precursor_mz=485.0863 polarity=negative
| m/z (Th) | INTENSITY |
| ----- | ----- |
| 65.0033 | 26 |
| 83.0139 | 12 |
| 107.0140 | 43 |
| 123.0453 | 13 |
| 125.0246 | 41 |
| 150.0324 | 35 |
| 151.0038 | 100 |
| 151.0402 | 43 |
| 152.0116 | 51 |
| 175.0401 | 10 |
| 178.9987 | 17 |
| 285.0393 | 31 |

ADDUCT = [M+Cl]-
CANDIDATE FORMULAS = C16H26Cl2F6O3 (+1.3 ppm), C21H22O11 (+1.5 ppm), C19H27FO7S2 (-2.9 ppm), C24H12F2N8 (+3.6 ppm), C11H20F6N4O8 (-3.6 ppm); 165 CHNOPSFCl formulas within 5 ppm
FORMULA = C21H22O11
CLASS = Phenylpropanoids and polyketides > Flavonoids > Flavonoid glycosides
SMILES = CC1OC(OC2C(=O)c3c(O)cc(O)cc3OC2c2ccc(O)c(O)c2)C(O)C(O)C1O
NAME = Astilbin
REPORTED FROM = Smilax glabra, Vitis vinifera, Hypericum perforatum, Engelhardia roxburghiana, among others
INSTRUMENT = Orbitrap ID-X
COLLISION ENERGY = NCE 60%
